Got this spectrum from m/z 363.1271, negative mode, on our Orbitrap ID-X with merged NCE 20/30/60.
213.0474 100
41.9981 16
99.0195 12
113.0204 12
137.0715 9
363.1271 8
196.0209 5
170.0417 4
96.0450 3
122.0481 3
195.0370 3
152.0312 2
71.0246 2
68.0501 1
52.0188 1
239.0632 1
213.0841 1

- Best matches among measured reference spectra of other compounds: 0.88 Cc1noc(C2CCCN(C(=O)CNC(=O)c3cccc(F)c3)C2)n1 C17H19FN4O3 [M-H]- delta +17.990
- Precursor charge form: [M-H]-
- How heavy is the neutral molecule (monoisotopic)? 364.1347
- Which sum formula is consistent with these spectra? C17H18F2N4O3
- Peak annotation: 170.0417 C8H6F2NO-; 137.0715 C7H9N2O-; 113.0204 C6H3F2-; 99.0195 C3H3N2O2-; 41.9981 CNO-
- From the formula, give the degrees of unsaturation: 10
- Structure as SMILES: O=C(CNC(=O)c1ccc(F)c(F)c1)N1CCCC(c2nc(C)no2)C1
